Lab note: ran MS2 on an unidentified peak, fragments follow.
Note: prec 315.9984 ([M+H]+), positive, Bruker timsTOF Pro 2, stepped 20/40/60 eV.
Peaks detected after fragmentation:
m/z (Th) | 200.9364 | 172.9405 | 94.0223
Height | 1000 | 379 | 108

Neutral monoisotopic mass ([M+H]+): 315.9984 - 1.0073 = 314.9911 Da
The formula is C12H11BrFNO3 (+1.6 ppm, RDBE 7).
The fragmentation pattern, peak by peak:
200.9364 C7H3BrFO+, loss of C5H9NO2
172.9405 C6H3BrF+, loss of C6H9NO3
94.0223 C6H3F+, loss of C6H9BrNO3
Matched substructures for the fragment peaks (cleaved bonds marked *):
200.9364 *C(=O)c1cc(F)ccc1Br
172.9405 *c1cc(F)ccc1Br
94.0223 *c1ccc(F)cc1*
Assigned: 2-[1-(2-bromo-5-fluorophenyl)-N-cyclopropylformamido]acetic acid / C12H11BrFNO3 / O=C(O)CN(C(=O)c1cc(F)ccc1Br)C1CC1
